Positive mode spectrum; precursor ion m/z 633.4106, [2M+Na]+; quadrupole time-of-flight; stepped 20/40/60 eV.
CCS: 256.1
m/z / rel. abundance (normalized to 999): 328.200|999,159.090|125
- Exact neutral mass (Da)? 305.2103
- What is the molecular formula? C17H27N3O2
- Annotated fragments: 328.200 C17H27N3NaO2+, 159.090 C8H12N2Na+
- Rings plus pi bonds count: 6
- Suggested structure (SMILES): CC(c1ccccn1)N(C)C(=O)NC1CC(OCC)C1(C)C
